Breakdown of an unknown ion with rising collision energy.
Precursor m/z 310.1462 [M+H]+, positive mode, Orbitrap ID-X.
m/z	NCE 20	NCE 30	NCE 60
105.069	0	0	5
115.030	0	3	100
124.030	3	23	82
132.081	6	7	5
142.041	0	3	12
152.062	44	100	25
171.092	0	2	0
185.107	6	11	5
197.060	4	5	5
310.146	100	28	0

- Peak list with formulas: 185.107 C12H13N2+; 152.062 C7H7FN3+; 124.030 C5H3FN3+
- Formula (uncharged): C17H16FN5
- Best-matching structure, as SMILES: Fc1cnc(N2CC(n3c(C4CC4)nc4ccccc43)C2)nc1
